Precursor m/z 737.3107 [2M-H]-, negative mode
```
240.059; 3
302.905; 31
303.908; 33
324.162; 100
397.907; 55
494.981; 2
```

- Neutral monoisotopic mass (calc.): 369.1576
- Molecular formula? C21H23NO5
- MS2 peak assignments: 324.162 C20H22NO3-
- What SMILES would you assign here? COc1cc(C2(C(=O)NCc3ccc(C(=O)O)c(OC)c3)CC2)ccc1C
- Which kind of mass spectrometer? Bruker timsTOF Pro 2
- Which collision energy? 60 eV
- Collision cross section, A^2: 261.1
